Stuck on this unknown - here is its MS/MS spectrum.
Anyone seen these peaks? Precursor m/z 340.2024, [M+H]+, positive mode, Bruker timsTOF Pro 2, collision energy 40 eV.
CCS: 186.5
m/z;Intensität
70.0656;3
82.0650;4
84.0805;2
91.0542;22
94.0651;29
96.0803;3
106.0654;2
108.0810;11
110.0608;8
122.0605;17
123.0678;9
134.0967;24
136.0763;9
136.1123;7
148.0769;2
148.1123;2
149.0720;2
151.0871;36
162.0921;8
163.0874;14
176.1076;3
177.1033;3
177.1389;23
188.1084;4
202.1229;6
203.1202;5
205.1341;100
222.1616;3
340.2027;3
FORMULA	C20H25N3O2
SMILES	Cn1ccc(CN2CCC(NC(=O)Cc3ccccc3)CC2)cc1=O
